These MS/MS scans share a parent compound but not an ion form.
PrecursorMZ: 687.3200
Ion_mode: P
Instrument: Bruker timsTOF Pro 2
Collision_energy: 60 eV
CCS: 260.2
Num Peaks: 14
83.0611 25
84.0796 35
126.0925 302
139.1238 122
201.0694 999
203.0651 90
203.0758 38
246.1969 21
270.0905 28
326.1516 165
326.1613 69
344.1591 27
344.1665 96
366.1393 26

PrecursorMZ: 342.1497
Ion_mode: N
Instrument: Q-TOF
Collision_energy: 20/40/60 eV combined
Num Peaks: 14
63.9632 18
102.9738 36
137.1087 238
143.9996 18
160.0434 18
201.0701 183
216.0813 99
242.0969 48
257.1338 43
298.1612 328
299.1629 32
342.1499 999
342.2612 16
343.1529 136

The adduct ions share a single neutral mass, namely 343.1564 from 687.3200 as [2M+H]+; 343.1570 from 342.1497 as [M-H]-.
Q: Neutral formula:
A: C15H25N3O4S
Q: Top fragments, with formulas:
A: from the [2M+H]+ precursor, 326.1516 C15H24N3O3S+, 201.0694 C8H13N2O2S+, 139.1238 C8H15N2+, 126.0925 C7H12NO+, 84.0796 C5H10N+
Q: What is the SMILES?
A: CCCCn1cc(S(=O)(=O)N2CCCC(CC(=O)O)C2)c(C)n1
